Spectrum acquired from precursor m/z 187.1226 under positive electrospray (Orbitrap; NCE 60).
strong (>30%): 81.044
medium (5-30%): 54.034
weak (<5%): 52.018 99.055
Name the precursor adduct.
[M+H]+
Formula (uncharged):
C12H14N2
Functional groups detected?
benzene ring, imidazole
Best-matching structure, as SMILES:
Cc1cccc(Cc2cnc[nH]2)c1C
Name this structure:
Detomidine
